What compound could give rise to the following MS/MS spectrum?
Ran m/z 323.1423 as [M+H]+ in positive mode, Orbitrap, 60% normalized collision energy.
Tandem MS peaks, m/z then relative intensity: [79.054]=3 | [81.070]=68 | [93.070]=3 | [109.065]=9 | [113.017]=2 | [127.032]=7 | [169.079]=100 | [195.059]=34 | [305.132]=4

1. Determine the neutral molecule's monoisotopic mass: 322.1351
2. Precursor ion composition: C16H23N2O3S+
3. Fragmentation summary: 195.059 C9H11N2OS+; 169.079 C8H13N2S+; 81.070 C6H9+
4. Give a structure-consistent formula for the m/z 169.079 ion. C8H13N2S+
5. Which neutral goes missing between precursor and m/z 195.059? C7H12O2
6. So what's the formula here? C16H22N2O3S
7. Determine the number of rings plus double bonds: 7
8. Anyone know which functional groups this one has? carboxylic acid; amide; thiazole
9. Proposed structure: n1c(NC(=O)C2CCCCC2C(=O)O)sc2c1CCC(C)C2
